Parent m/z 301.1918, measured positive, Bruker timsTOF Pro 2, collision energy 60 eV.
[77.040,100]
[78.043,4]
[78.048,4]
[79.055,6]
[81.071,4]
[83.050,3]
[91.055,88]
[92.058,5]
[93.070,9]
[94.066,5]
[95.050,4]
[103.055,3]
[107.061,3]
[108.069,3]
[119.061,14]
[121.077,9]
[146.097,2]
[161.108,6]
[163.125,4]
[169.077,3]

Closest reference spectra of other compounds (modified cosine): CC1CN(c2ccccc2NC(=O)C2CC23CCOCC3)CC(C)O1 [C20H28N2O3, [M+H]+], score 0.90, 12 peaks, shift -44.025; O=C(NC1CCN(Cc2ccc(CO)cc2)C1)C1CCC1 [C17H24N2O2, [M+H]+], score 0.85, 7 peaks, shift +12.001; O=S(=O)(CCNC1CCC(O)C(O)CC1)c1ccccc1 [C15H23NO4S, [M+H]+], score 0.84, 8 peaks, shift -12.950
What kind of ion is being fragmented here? [M+H]+
Elemental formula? C18H24N2O2
What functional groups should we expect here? amide; aniline nitrogen; benzene ring; pyrrolidine
Structure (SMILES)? O=C(Nc1ccccc1N1CCCC1)C1CC12CCOCC2
Annotated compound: N-[2-(pyrrolidin-1-yl)phenyl]-6-oxaspiro[2.5]octane-1-carboxamide
